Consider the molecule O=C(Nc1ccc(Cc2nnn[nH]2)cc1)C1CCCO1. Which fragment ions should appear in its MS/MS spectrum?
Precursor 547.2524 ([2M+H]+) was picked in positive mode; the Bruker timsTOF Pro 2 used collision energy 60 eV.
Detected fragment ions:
+++, over 30%: 106.0655 [C7H8N+], 204.1032 [C12H14NO2+], 71.0492 [C4H7O+]. ++, 5 to 30%: 176.0935 [C8H10N5+]. +, up to 5%: 205.1110, 73.0286 [C3H5O2+], 94.0671 [C6H8N+], 97.0093.
Ion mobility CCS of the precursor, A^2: 228.3
